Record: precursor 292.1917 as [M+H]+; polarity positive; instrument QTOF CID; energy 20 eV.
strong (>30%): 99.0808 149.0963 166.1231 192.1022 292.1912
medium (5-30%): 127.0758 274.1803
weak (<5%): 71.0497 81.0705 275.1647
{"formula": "C17H25NO3", "smiles": "COc1cc(CCNC(=O)C2CCCOC2C)ccc1C", "name": "N-[2-(3-methoxy-4-methylphenyl)ethyl]-2-methyloxane-3-carboxamide"}
